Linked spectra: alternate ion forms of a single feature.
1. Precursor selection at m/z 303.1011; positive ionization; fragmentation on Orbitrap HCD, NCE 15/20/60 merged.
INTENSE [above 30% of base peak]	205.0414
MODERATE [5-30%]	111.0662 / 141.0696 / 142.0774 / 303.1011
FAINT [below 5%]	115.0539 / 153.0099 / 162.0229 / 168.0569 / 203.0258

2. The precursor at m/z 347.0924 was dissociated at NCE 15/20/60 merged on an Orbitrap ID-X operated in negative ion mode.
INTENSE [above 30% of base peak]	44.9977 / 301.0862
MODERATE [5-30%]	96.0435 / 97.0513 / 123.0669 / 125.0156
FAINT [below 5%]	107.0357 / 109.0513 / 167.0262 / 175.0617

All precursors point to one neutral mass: 302.0938 from 303.1011 as [M+H]+, 302.0942 from 347.0924 as [M+HCOO]-.
1. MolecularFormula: C15H15ClN4O
2. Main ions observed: from the [M+H]+ precursor, 205.0414 C12H10ClO+, 162.0229 C10H7Cl+, 142.0774 C11H10+, 141.0696 C11H9+, 111.0662 C4H7N4+
3. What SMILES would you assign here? Cc1nc(NCc2ccc(-c3cccc(Cl)c3C)o2)n[nH]1
